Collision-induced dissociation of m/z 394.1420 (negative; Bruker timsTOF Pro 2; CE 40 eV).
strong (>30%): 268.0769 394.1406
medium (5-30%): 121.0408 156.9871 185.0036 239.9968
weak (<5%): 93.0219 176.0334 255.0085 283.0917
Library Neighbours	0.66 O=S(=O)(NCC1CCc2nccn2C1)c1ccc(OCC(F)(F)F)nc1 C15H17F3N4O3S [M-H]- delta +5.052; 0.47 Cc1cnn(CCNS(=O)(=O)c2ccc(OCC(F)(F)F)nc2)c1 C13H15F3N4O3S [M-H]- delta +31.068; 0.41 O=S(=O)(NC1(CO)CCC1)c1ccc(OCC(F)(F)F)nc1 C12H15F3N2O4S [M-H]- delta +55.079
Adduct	[M-H]-
Neutral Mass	395.1490
Formula	C16H24F3N3O3S
Precursor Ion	C16H23F3N3O3S-
Fragments	268.0769 C11H14N3O3S-; 239.9968 C7H5F3NO3S-; 93.0219 C5H3NO-
Smiles	C(Oc1ccc(S(=O)(=O)NCC2CCN(CCC)CC2)cn1)C(F)(F)F
